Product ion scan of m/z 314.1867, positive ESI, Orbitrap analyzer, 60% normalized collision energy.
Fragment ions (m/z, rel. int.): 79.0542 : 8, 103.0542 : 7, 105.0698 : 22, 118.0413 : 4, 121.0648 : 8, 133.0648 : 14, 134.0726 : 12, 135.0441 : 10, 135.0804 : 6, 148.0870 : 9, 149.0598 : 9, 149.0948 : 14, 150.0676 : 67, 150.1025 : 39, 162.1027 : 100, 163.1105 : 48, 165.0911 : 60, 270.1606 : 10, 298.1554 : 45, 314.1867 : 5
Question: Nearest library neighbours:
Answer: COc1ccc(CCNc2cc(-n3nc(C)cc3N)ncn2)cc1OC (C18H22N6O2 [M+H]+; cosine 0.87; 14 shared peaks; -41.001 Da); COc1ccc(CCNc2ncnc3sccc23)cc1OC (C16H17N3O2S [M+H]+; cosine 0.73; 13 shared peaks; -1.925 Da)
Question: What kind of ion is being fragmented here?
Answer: [M+H]+
Question: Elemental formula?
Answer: C18H23N3O2
Question: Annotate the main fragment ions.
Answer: 165.0911 C10H13O2+; 162.1027 C9H12N3+; 150.0676 C9H10O2+
Question: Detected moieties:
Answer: methoxy, benzene ring, pyrimidine
Question: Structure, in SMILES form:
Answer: COc1ccc(CCNc2nc(C)nc3c2CCC3)cc1OC
